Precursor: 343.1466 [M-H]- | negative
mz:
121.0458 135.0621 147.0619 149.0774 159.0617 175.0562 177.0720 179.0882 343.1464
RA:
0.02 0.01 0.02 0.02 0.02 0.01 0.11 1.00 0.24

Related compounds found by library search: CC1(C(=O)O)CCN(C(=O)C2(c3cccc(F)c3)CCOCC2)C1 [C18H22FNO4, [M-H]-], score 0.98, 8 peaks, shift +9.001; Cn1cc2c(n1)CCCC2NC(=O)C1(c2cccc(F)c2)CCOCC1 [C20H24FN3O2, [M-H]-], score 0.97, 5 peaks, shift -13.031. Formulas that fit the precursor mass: C19H21FN2O3 (+0.7 ppm), C17H23F3N2S (+1.4 ppm), C9H19F3N8O3 (+1.9 ppm), C15H25FN4S2 (+9.9 ppm); 62 CHNOPSFCl formulas within 10 ppm. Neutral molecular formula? C19H21FN2O3. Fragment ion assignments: 179.0882 C11H12FO-, 177.0720 C11H10FO-. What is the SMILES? COc1ccnc(CNC(=O)C2(c3cccc(F)c3)CCOCC2)c1. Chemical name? 4-(3-fluorophenyl)-N-[(4-methoxypyridin-2-yl)methyl]oxane-4-carboxamide. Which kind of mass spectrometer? Bruker timsTOF Pro 2. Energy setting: stepped 20/40/60 eV. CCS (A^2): 178.2.
